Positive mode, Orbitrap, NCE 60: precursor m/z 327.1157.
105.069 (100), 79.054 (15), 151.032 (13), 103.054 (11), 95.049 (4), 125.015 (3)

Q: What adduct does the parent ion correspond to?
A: [M+H]+
Q: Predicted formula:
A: C15H19FN2O3S
Q: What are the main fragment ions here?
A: 151.032 C7H7N2S+; 105.069 C8H9+; 103.054 C8H7+; 95.049 C6H7O+; 79.054 C6H7+
Q: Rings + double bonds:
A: 7
Q: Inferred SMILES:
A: Cc1cc(S(=O)(=O)NCCC(O)c2cccn2C)ccc1F
